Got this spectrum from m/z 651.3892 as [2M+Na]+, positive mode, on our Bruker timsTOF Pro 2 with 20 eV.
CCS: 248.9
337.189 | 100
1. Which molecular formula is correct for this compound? C19H26N2O2
